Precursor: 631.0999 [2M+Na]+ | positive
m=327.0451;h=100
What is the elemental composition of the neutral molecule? C11H16N2O4S2
MS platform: Bruker timsTOF Pro 2
Energy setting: 20/40/60 eV combined
Collision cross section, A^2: 234.7
